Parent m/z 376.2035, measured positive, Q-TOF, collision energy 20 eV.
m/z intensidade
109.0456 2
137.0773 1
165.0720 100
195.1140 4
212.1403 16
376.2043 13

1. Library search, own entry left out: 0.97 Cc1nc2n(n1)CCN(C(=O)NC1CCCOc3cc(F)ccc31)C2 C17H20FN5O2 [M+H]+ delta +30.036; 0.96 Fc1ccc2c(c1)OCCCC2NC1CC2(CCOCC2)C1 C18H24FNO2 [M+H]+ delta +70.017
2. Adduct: [M+H]+
3. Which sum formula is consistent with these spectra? C20H26FN3O3
4. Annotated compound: 4-(3-tert-butyl-1,2,4-oxadiazol-5-yl)-N-(8-fluoro-2,3,4,5-tetrahydro-1-benzoxepin-5-yl)butanamide
5. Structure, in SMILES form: CC(C)(C)c1noc(CCCC(=O)NC2CCCOc3cc(F)ccc32)n1
